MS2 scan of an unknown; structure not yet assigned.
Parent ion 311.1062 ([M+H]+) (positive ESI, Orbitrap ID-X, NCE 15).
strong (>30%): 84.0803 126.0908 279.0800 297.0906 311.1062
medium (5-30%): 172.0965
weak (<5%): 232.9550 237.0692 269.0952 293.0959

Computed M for [M+H]+: 311.1062 - 1.0073 = 310.0989
Within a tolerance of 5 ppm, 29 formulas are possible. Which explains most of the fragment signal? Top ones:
C12H12F2N6O2 -0.2 ppm, 31%
C14H18N2O4S +0.6 ppm, 37%
C12H20F2N2OS2 +1.3 ppm, 35%
C8H19N6O3PS +4.0 ppm, 35%
C12H20F2N2OS2 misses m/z 237.0692; C14H18N2O4S gets it as C11H13N2O2S+.
The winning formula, C14H18N2O4S, shows a +0.6 ppm deviation and RDBE 7.
Peak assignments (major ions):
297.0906 C13H17N2O4S+, loss of CH2
279.0800 C13H15N2O3S+, loss of methanol (CH4O)
237.0692 C11H13N2O2S+, loss of C3H6O2
126.0908 C7H12NO+, loss of C7H7NO3S
84.0803 C5H10N+, loss of C9H9NO4S
Correct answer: CC1(C(=O)Nc2cc(C(=O)OC)cs2)CCN(C(C)=O)C1 with formula C14H18N2O4S
